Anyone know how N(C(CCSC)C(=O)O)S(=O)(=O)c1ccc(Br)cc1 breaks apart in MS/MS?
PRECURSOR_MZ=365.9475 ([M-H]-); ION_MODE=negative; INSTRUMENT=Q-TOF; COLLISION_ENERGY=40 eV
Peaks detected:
78.9179 (448), 154.9504 (677), 170.9459 (56), 218.9113 (999), 219.9200 (51), 233.9229 (461)
Collision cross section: 182.0
